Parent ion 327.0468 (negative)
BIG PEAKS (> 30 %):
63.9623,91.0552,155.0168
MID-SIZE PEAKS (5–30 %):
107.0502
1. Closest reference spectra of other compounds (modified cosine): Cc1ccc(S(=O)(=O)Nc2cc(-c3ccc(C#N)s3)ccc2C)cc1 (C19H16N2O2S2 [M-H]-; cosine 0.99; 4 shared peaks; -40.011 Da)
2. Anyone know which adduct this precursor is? [M-H]-
3. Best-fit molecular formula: C13H16N2O4S2
4. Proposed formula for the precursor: C13H15N2O4S2-
5. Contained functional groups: ester; methoxy; sulfonamide; thioether; benzene ring
6. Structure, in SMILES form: COC(=O)C1CC(=NNS(=O)(=O)c2ccc(C)cc2)CS1
7. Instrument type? Orbitrap ID-X, MSn scans merged into one pseudo-MS2
8. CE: stepped or merged NCE 15/20/40/60
